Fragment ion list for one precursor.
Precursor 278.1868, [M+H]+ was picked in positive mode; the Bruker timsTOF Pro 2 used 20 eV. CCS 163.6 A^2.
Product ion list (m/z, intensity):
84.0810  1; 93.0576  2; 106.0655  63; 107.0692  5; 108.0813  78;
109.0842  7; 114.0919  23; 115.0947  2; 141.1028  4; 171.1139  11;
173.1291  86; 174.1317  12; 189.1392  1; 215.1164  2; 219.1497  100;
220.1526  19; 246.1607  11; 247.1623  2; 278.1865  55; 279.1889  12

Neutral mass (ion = [M+H]+): 278.1868 - 1.0073 = 277.1795 Da.
For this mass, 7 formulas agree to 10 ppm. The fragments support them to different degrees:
C8H23N9S -0.7 ppm, 21%
C15H23N3O2 +1.8 ppm, 87%
C12H24FN3O3 -2.3 ppm, 29%
C13H28NO3P -4.2 ppm, 5%
C8H20FN9O +7.4 ppm, 47%
Anyone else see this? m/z 171.1139 fits C8H15N2O2+ from C15H23N3O2 but nothing from C8H20FN9O.
Highest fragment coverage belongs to C15H23N3O2, which deviates by +1.8 ppm and has RDBE 6.
Which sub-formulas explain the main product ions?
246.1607 C14H20N3O+, loss of methanol (CH4O)
219.1497 C13H19N2O+, loss of C2H5NO
173.1291 C8H17N2O2+, loss of C7H7N
171.1139 C8H15N2O2+, loss of C7H9N
141.1028 C7H13N2O+, loss of C8H11NO
114.0919 C6H12NO+, loss of C9H12N2O
108.0813 C7H10N+, loss of C8H14N2O2
106.0655 C7H8N+, loss of C8H16N2O2
Bond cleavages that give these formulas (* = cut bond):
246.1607 *CC1(C(=O)NC)CCCN1Cc1cccnc1C
219.1497 *C1(COC)CCCN1Cc1cccnc1C
173.1291 *N1CCCC1(COC)C(=O)NC
171.1139 *N1CCCC1(COC)C(=O)NC
Assigned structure C1CCC(COC)(C(=O)NC)N1Cc1cccnc1C; molecular formula C15H23N3O2.
